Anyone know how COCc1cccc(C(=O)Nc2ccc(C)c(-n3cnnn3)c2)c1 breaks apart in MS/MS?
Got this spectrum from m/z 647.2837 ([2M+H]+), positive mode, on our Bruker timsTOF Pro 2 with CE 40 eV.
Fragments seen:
mz 119.050 intens 0.30 <C8H7O+>
mz 149.060 intens 0.68 <C9H9O2+>
mz 222.093 intens 0.04 <C15H12NO+>
mz 236.119 intens 0.12
mz 237.100 intens 0.03
mz 264.114 intens 1.00
mz 278.129 intens 0.12
mz 292.120 intens 0.25 <C16H14N5O+>
mz 324.145 intens 0.12 <C17H18N5O2+>
Ion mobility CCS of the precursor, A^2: 244.8
